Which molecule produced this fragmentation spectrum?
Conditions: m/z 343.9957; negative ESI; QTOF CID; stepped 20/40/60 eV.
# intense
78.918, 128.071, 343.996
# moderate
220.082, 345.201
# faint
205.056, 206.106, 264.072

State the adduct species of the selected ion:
[M-H]-
Formula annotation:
C13H16BrNO3S
Translate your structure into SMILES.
C(=O)(C(C)c1ccc(Br)s1)N1CCC(C)(C(=O)O)C1
